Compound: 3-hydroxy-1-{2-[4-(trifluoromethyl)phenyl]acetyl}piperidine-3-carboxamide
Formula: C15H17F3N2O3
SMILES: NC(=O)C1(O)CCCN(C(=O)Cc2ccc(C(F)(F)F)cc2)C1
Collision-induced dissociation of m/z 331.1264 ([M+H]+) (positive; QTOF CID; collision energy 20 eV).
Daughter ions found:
s (>30%): 145.0978 [C6H13N2O2+] / 286.1053 [C14H15F3NO2+] / 331.1268 [C15H18F3N2O3+] | m (5-30%): 100.0766 [C5H10NO+] / 127.0872 [C6H11N2O+] / 159.0423 [C8H6F3+] | w (<5%): 84.0815 [C5H10N+] / 110.0609 / 128.0713 [C6H10NO2+] / 313.1165 [C15H16F3N2O2+]
CCS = 172.0
